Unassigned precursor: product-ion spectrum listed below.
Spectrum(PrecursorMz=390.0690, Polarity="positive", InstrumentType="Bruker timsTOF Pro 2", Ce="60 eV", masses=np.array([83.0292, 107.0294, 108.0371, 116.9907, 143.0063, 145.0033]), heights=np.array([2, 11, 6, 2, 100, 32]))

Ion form [M+H]+; neutral M computed as 390.0690 - 1.0073 = 389.0617.
187 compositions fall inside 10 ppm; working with C15H17ClFN3O4S (+1.3 ppm; RDBE 8).
Can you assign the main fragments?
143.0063 C7H5ClF+, loss of C8H13N3O4S
108.0371 C7H5F+, loss of C8H13ClN3O4S
107.0294 C7H4F+, loss of C8H14ClN3O4S
Confirmed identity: 1-(5-chloro-2-fluorophenyl)-N-{[(2R,5S)-5-(3-methyl-1,2,4-oxadiazol-5-yl)oxolan-2-yl]methyl}methanesulfonamide, C15H17ClFN3O4S, Cc1noc(C2CCC(CNS(=O)(=O)Cc3cc(Cl)ccc3F)O2)n1
